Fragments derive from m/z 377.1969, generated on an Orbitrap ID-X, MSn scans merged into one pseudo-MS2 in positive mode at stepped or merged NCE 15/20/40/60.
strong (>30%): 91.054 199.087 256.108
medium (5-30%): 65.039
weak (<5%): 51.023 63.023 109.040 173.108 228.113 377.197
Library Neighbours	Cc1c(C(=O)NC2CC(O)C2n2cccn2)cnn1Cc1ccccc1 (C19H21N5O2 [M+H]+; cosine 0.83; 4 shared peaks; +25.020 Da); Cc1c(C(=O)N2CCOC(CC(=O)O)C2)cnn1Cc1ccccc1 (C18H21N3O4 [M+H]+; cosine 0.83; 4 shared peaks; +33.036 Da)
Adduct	[M+H]+
Neutral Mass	376.1899
Formula	C22H24N4O2
Fragments	256.108 C14H14N3O2+, 199.087 C12H11N2O+, 91.054 C7H7+
Smiles	Cc1cccc(C)c1NC(=O)CNC(=O)c1cnn(Cc2ccccc2)c1C
